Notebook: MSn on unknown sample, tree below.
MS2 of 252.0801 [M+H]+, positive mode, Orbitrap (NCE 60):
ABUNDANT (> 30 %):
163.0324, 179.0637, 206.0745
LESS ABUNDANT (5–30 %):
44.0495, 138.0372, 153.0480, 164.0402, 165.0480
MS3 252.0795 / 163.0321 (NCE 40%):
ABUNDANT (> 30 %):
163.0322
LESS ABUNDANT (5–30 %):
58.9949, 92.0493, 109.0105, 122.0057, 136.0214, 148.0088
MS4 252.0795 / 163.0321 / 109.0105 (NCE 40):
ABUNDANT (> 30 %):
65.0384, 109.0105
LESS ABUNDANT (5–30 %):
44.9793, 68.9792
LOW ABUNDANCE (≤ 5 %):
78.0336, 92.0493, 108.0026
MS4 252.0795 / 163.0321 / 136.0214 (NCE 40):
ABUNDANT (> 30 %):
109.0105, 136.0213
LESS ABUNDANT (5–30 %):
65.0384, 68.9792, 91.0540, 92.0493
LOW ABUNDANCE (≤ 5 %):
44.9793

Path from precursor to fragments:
C11H14N3O2S+, minus C3H7NO2 gives C8H7N2S+, minus C2H2N2 gives C6H5S+
C11H14N3O2S+, minus C3H7NO2 gives C8H7N2S+, minus CHN gives C7H6NS+
Molecular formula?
C11H13N3O2S
Write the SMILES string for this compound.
Cc1sc2ncnc(NC(C)C(=O)O)c2c1C
Proposed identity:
2-(5,6-Dimethyl-thieno[2,3-d]pyrimidin-4-ylamino)-propionic acid
